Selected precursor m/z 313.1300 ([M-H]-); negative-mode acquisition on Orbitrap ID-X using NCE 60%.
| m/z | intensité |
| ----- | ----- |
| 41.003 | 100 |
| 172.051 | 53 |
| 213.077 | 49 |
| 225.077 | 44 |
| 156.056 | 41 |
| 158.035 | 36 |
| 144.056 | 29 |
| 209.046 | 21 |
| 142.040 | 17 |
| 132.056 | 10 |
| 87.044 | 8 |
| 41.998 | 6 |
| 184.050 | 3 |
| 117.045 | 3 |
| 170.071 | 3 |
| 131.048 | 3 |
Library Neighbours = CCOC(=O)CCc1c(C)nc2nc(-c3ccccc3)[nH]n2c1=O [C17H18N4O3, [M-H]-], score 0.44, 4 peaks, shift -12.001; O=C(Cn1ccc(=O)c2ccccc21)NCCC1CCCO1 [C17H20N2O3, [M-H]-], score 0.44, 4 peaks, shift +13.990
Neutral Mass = 314.1379
Formula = C16H18N4O3
Diagnostic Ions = 41.998 = cyanate
Smiles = Cc1[nH]n(-c2nc3ccccc3[nH]2)c(=O)c1CCC(=O)OCC
